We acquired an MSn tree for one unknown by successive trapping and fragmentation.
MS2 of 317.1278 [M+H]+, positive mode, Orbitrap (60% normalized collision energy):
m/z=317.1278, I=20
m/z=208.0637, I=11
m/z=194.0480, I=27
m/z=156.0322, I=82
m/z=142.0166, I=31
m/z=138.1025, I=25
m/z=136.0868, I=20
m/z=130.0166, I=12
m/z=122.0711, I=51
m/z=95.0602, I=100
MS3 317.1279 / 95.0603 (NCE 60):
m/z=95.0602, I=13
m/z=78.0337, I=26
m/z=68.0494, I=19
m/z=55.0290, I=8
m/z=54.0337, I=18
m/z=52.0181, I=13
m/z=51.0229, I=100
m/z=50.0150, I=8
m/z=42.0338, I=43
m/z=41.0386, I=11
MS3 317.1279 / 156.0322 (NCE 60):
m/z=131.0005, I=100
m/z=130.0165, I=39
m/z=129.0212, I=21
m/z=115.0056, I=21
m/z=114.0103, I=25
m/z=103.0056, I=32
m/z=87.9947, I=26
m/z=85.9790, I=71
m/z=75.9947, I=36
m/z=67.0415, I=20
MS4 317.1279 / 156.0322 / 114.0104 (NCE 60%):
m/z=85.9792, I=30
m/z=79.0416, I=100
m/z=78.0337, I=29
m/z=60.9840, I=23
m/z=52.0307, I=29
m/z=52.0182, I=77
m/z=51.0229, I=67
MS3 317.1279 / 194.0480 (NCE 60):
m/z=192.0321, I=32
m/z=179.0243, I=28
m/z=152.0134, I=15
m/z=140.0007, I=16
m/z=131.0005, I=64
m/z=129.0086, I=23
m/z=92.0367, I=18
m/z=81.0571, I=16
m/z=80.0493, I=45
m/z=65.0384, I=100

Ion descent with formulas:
C15H18ClN6+, minus C10H11ClN4 gives C5H7N2+
C15H18ClN6+, minus C9H11N3 gives C6H7ClN3+, minus CH2N2 gives C5H5ClN+
C15H18ClN6+, minus C6H9N3 gives C9H9ClN3+
{"formula": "C15H17ClN6", "smiles": "Cc1ccc(N2CC3CN(c4ncc(Cl)cn4)CC3C2)nn1"}
